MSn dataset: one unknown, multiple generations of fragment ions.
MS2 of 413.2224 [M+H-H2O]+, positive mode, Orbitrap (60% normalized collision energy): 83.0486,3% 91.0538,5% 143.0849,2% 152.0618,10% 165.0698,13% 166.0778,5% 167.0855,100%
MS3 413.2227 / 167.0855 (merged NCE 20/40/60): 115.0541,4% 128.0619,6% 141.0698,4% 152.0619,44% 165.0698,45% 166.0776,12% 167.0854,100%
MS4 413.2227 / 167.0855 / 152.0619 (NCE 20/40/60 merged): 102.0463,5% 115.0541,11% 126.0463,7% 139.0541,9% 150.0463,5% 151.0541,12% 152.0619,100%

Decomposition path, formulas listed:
C27H29N2O2+, minus C14H18N2O2 gives C13H11+, minus CH3 gives C12H8+
What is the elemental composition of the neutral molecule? C27H30N2O3. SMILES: O=C(NCC(O)(c1ccccc1)C1CCOCC1)NC(c1ccccc1)c1ccccc1.
